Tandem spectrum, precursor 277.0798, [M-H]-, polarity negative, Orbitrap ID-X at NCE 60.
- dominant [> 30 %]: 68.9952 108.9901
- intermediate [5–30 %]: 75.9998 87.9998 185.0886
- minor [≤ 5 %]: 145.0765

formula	C11H13F3N2O3
smiles	CC1CCCN(c2nc(C(F)(F)F)c(C(=O)O)o2)C1
